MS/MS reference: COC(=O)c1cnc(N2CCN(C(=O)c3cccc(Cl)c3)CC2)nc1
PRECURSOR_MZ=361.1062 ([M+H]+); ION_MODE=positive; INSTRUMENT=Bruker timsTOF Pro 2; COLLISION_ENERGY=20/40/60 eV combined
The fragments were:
strong (>30%): 361.1070 [C17H18ClN4O3+] 138.9954 [C7H4ClO+] 111.0003 [C6H4Cl+]
medium (5-30%): 329.0800 [C16H14ClN4O2+] 75.0232 [C6H3+]
weak (<5%): 221.1038 [C10H13N4O2+]
Ion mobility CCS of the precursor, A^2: 181.4
